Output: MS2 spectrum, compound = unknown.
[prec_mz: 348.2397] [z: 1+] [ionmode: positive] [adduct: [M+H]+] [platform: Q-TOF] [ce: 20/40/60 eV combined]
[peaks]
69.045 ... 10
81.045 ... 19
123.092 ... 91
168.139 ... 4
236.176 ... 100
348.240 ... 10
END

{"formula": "C18H29N5O2", "smiles": "CC(CCn1cccn1)NC(c1nc(C(C)C)no1)C1CCOCC1"}
